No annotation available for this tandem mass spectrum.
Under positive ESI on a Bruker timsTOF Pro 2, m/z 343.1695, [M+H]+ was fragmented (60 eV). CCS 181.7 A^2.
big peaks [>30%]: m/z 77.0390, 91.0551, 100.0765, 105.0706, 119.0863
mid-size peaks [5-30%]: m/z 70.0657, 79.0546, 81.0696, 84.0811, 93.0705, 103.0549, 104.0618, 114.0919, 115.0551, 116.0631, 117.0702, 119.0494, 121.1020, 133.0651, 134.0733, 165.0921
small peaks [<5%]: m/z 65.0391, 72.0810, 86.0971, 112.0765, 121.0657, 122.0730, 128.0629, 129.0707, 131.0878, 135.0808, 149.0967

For [M+H]+ the neutral molecule weighs 343.1695 - 1.0073 = 342.1622.
Elemental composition C16H26N2O4S (+2.6 ppm, RDBE 5), picked from 57 formulas within 10 ppm.
Interpreting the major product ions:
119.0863 C9H11+, loss of C7H16N2O4S
114.0919 C6H12NO+, loss of C10H15NO3S
105.0706 C8H9+, loss of C8H18N2O4S
103.0549 C8H7+, loss of C8H20N2O4S
100.0765 C5H10NO+, loss of C11H17NO3S; methylene-morpholinium
79.0546 C6H7+, loss of C10H20N2O4S
77.0390 C6H5+, loss of C10H22N2O4S; phenyl
Possible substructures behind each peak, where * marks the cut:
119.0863 *c1cc(C)c(*)c(C)c1C
114.0919 *CCN1CCOCC1
100.0765 *CN1CCOCC1
Output: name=4-methoxy-2,3,5-trimethyl-N-[2-(morpholin-4-yl)ethyl]benzene-1-sulfonamide; formula=C16H26N2O4S; smiles=COc1c(C)cc(S(=O)(=O)NCCN2CCOCC2)c(C)c1C
